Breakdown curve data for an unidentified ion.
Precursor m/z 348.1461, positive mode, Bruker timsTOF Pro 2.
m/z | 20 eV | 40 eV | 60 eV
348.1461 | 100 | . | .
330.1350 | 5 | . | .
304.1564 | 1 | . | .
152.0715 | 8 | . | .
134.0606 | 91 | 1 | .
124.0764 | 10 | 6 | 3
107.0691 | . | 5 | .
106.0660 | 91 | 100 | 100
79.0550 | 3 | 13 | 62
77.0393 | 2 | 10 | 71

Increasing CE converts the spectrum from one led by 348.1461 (C19H18N5O2+) to one led by 106.0660 (C7H8N+).
ADDUCT	[M+H]+
FORMULA	C19H17N5O2
SMILES	Cc1ccc(-c2nc(-c3cccc(-n4c(C)c[nH]c4=O)c3)no2)nc1C
